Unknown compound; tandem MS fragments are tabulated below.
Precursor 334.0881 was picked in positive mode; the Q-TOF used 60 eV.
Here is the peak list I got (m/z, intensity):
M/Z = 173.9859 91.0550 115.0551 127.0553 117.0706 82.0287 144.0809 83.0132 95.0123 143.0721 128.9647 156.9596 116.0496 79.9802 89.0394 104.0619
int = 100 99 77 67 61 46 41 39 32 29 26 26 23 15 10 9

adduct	[M+H]+
neutral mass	333.0783
precursor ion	C15H16N3O4S+
diagnostic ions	91.0550 = benzyl/tropylium
formula	C15H15N3O4S
rdbe	10
groups	sulfonamide; benzene ring; furan
smiles	NS(=O)(=O)c1cc(-c2nc(CCCc3ccccc3)no2)co1
